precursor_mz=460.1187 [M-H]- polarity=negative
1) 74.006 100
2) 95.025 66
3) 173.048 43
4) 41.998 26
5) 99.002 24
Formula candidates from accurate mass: C21H23N3O7S (+0.7 ppm), C11H25Cl2F4N9S (-1.5 ppm), C22H16FN7O4 (+2.6 ppm), C30H15N5O (-3.7 ppm), C17H28ClF3N3O2PS (-4.5 ppm); 147 CHNOPSFCl formulas within 5 ppm. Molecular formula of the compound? C21H23N3O7S. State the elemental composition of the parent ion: C21H22N3O7S-. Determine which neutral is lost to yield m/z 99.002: C18H19NO7. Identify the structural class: Organoheterocyclic compounds > Lactams > Beta lactams. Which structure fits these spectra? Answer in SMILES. Cc1oc(=O)oc1COC(=O)C1N2C(=O)C(NC(=O)C(N)c3ccccc3)C2SC1(C)C. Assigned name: Lenampicillin. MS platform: Orbitrap ID-X. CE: NCE 60%.
